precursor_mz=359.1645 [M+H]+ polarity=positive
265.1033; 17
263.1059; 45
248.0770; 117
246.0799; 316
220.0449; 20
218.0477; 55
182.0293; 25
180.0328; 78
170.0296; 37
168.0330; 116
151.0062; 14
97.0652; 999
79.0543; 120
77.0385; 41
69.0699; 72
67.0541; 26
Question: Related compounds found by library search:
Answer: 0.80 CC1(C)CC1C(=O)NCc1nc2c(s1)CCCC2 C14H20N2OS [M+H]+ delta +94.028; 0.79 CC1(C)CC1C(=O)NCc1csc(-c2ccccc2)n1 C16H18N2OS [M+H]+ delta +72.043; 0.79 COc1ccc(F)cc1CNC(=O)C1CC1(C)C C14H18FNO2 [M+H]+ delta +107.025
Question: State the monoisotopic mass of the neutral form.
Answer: 358.1560
Question: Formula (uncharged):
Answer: C19H23ClN4O
Question: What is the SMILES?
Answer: Cc1nc(N2CC3CC(NC(=O)C4CC4(C)C)C3C2)c(Cl)cc1C#N
Question: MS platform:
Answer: Bruker timsTOF Pro 2
Question: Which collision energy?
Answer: 40 eV
Question: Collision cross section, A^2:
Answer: 186.7
